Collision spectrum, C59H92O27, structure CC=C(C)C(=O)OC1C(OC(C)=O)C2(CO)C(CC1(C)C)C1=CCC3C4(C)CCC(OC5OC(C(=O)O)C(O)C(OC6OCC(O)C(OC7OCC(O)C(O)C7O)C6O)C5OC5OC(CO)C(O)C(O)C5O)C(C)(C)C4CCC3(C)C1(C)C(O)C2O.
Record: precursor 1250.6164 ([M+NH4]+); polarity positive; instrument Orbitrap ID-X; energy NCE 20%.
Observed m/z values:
strong (>30%): 435.3270 453.3361 417.3165 141.0183 [C6H5O4+] 423.3281 321.0829 [C12H17O10+] 97.0283 [C5H5O2+] 163.0601 [C6H11O5+] 145.0495 [C6H9O4+] 295.1028 [C11H19O9+] 191.1791
